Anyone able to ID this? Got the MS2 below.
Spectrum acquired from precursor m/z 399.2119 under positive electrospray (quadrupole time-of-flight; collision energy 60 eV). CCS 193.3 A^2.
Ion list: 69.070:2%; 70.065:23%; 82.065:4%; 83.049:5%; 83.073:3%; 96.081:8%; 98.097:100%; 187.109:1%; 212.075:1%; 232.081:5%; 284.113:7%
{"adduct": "[M+H]+", "neutral_mass": "398.2042", "precursor_ion": "C18H26F3N6O+", "formula": "C18H25F3N6O", "rdbe": "8", "groups": "tertiary amine; aniline nitrogen; piperidine; trifluoromethyl", "smiles": "Cc1c(NC2CCN(CC3CCOC3)CC2)nn2c(C(F)(F)F)nnc2c1C"}
